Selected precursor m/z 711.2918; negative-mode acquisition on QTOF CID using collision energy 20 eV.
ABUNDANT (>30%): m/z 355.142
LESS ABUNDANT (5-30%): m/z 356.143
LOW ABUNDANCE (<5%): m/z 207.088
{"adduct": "[2M-H]-", "formula": "C18H20N4O4", "smiles": "O=C(O)Cn1ccc(NC(=O)C2CC(=O)N(CCc3ccccc3)C2)n1"}
